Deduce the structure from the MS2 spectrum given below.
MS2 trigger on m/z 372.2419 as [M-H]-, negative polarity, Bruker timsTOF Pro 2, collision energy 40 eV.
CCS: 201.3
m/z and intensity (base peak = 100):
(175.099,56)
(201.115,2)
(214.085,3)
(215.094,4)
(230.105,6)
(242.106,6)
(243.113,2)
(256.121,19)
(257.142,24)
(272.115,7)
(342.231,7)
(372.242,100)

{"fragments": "257.142 C14H17N4O-, 256.121 C13H14N5O-, 175.099 C9H11N4-", "formula": "C20H31N5O2", "rdbe": "8", "groups": "amide, tertiary amine, pyridine, morpholine", "smiles": "CCC(CC)C(C(=O)Nc1ccc2nnc(C(C)C)n2c1)N1CCOCC1"}
